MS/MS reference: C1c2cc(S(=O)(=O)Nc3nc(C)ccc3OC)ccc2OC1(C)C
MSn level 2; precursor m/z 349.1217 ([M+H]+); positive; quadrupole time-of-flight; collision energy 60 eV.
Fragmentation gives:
[91.055[15];92.050[21];93.058[47];95.061[17];107.061[13];109.076[17];120.045[13];137.071[100]]
